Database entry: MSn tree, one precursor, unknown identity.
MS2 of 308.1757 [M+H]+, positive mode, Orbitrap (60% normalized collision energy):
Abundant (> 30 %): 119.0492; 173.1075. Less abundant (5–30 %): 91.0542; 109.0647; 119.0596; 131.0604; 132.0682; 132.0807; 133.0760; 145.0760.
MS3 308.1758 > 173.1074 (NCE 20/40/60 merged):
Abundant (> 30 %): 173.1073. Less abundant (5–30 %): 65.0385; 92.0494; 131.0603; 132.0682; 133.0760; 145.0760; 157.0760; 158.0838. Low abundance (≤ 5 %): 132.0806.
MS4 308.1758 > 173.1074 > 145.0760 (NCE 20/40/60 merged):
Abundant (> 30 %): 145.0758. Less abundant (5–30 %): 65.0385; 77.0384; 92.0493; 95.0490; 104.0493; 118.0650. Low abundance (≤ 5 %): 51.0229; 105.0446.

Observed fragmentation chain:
C19H22N3O+ -(C8H9NO)-> C11H13N2+ -(C2H4)-> C9H9N2+
Q: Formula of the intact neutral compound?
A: C19H21N3O
Q: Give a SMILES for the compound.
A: CCCn1c(CNC(=O)c2cccc(C)c2)nc2ccccc21
